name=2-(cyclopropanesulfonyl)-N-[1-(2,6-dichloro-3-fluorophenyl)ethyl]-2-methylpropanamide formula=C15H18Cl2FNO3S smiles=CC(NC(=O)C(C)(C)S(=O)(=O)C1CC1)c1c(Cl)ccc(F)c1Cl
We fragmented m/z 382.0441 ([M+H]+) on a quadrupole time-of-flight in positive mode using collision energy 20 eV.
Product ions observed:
192.0695 100 C7H14NO3S+
190.9831 56 C8H6Cl2F+
175.0429 26 C7H11O3S+
89.0064 18 C3H5OS+
382.0445 15 C15H19Cl2FNO3S+
248.0408 3 C11H13Cl2FN+
276.0358 3 C12H13Cl2FNO+
86.0610 2 C4H8NO+
CCS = 177.4
